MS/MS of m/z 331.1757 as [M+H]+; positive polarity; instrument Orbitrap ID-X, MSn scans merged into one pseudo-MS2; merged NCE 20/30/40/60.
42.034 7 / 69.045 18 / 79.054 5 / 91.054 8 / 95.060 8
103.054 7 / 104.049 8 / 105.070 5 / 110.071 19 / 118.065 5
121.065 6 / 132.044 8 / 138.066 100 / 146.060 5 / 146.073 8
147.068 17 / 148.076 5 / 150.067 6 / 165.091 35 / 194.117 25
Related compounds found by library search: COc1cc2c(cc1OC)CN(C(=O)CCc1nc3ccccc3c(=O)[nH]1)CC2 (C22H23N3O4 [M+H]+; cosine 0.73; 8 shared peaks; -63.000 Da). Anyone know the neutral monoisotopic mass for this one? 330.1692. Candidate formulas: C13H26F3N2O2P (+0.1 ppm), C9H26N6O5S (-0.3 ppm), C17H22N4O3 (-2.3 ppm); 21 CHNOPSFCl formulas within 5 ppm. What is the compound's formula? C17H22N4O3. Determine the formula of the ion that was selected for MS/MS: C17H23N4O3+. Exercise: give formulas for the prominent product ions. 194.117 C11H16NO2+; 165.091 C10H13O2+; 147.068 C9H9NO+; 146.073 C10H10O+; 138.066 C6H8N3O+; 110.071 C5H8N3+; 91.054 C7H7+; 69.045 C3H5N2+. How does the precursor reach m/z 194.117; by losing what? C6H7N3O. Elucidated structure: COc1cc2c(cc1OC)CN(C(=O)Nc1cc(C)nn1C)CC2.
